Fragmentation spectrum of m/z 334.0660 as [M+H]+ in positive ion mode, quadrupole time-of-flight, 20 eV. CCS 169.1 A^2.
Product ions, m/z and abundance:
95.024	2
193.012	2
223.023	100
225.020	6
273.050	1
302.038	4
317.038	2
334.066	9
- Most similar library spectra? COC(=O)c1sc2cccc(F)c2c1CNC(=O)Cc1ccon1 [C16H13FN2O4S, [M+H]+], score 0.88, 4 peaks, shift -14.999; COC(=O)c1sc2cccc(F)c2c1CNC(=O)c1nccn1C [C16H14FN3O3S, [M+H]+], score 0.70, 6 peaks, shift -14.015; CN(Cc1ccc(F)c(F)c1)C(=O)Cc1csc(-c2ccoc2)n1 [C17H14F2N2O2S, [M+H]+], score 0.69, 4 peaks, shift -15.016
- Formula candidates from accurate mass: C9H11F4N3O6 (+1.0 ppm), C15H12FN3O3S (+1.2 ppm), C12H16NO8P (-7.9 ppm); 86 CHNOPSFCl formulas within 10 ppm
- Chemical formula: C15H12FN3O3S
- Name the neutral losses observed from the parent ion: CH4O (methanol) to 302.038
- Give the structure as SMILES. COC(=O)c1sc2cccc(F)c2c1CNC(=O)c1cnc[nH]1
